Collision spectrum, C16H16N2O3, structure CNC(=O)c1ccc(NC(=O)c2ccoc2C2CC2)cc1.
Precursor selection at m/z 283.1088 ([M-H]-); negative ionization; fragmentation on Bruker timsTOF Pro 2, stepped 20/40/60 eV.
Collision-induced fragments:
major: m/z 92.0509, 149.0722, 283.1091
moderate: m/z 107.0508, 118.0298, 175.0515
minor: m/z 79.0192
